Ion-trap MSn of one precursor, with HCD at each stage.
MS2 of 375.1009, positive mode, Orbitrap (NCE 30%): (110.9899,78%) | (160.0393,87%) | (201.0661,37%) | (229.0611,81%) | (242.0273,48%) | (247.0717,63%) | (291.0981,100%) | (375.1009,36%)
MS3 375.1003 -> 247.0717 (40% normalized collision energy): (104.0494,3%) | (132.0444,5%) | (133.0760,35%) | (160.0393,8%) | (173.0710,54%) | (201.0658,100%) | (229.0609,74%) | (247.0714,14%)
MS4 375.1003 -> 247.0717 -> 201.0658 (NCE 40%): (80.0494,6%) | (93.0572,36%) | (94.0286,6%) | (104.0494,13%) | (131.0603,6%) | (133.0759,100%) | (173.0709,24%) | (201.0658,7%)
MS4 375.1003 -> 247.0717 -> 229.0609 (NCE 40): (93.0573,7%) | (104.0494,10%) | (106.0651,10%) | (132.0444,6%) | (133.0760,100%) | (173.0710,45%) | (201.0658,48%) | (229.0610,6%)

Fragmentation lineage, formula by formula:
C18H19N2O5S+ -(C6H8OS)-> C12H11N2O4+ -(CH2O2)-> C11H9N2O2+
C18H19N2O5S+ -(C6H8OS)-> C12H11N2O4+ -(H2O)-> C12H9N2O3+
{"adduct": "[M+H]+", "formula": "C18H18N2O5S", "smiles": "O=C(C1=C(O)C(=O)N(CCOCCO)C1c1ccccn1)c1cccs1"}
